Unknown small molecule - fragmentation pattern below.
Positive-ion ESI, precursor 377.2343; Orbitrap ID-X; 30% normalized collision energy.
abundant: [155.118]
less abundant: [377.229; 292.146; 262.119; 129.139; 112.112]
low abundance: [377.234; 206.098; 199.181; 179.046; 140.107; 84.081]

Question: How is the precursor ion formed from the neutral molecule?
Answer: [M+H]+
Question: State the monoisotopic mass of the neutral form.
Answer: 376.2275
Question: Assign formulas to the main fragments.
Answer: 292.146 C15H19FN3O2+, 155.118 C8H15N2O+, 129.139 C7H17N2+, 112.112 C7H14N+
Question: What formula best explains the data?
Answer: C20H29FN4O2
Question: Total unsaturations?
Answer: 8
Question: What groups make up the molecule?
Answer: amide, tertiary amine, urea, benzene ring, piperidine, aryl fluoride
Question: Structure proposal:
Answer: O=C(NCCN1CCCCC1)NC1CCN(C(=O)c2ccccc2F)CC1
